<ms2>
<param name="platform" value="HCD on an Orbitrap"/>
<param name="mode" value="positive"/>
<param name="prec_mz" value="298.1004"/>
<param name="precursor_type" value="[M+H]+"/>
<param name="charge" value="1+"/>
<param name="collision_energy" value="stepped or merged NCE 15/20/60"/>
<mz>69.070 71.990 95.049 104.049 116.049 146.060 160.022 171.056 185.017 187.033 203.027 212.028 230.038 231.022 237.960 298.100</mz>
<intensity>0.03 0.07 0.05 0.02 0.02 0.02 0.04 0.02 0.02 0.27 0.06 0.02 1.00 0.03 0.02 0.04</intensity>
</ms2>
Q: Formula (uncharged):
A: C16H15N3OS
Q: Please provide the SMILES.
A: CC(C)=CCn1cnc2c(-c3ccccc3)nsc2c1=O
